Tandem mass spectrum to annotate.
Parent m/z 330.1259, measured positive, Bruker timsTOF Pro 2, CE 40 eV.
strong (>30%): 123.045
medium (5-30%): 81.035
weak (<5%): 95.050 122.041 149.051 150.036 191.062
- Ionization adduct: [M+H]+
- Provide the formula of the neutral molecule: C17H16FN3O3
- SMILES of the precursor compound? Cc1cc(C(=O)NC(c2noc(C)n2)c2ccccc2F)c(C)o1
